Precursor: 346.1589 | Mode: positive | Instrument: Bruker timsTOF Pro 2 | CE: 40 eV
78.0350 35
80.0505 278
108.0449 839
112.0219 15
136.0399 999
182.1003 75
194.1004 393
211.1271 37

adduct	[M+H]+
neutral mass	345.1511
candidate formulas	C18H23N3O2S (+1.5 ppm), C15H21F6NO (-3.2 ppm), C10H27N5O4S2 (+3.4 ppm), C15H22ClF2N5 (-4.5 ppm), C15H24ClF4NO (+9.8 ppm); 58 CHNOPSFCl formulas within 10 ppm
formula	C18H23N3O2S
fragments	194.1004 C11H16NS+; 136.0399 C7H6NO2+; 108.0449 C6H6NO+
smiles	O=C(Cn1ccccc1=O)NCCc1nc(C2CCCCC2)cs1
